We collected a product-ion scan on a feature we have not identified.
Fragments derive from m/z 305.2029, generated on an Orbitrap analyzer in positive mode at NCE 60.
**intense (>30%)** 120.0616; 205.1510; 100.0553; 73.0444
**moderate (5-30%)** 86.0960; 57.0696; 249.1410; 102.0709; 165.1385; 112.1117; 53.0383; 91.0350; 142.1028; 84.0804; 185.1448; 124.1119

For [M+H]+ the neutral molecule weighs 305.2029 - 1.0073 = 304.1956.
Mass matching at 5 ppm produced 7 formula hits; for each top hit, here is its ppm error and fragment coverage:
C18H25FN2O +1.7 ppm, 53%
C15H26F2N2O2 -2.0 ppm, 100%
C16H30FO2P -3.7 ppm, 41%
C10H24N8O3 -5.0 ppm, 44%
m/z 120.0616 cannot arise from C18H25FN2O, but from C15H26F2N2O2 it is readily C5H8F2N+.
Given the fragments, C15H26F2N2O2 is the most plausible formula (-2.0 ppm; RDBE 3).
Assigned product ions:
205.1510 C10H19F2N2+, loss of a Boc group, as isobutene + CO2 (C5H8O2)
120.0616 C5H8F2N+, loss of C10H19NO2
100.0553 C5H7FN+, loss of C10H20FNO2
86.0960 C5H12N+, loss of C10H15F2NO2
73.0444 C4H6F+, loss of C11H21FN2O2
What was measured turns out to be CC(C)(C)OC(=O)N1CCC(N2CCCCC2)C(F)(F)C1, i.e. C15H26F2N2O2.
